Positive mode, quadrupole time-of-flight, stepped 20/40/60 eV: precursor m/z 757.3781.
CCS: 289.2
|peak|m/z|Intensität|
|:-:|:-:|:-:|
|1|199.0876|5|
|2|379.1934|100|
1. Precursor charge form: [2M+H]+
2. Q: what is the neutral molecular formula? C22H23FN4O
